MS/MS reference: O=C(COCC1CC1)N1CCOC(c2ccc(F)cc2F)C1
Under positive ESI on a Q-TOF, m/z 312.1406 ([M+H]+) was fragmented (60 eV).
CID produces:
# Medium (5-30%)
166.047 [C9H6F2N+], 155.055 [C8H7F2N+], 141.051 [C8H7F2+], 136.057, 121.045
# Tall (above 30% of base peak)
127.036 [C7H5F2+], 109.046, 101.039
CCS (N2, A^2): 170.9
